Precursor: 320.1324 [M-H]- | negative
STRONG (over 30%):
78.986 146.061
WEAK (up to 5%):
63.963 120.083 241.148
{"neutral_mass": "321.1399", "formula": "C17H23NO3S", "rdbe": "7", "smiles": "Cc1c(CS(C)(=O)=O)cccc1NC(=O)CC1=CCCCC1", "instrument": "Bruker timsTOF Pro 2", "collision_energy": "40 eV", "ccs": "191.2"}
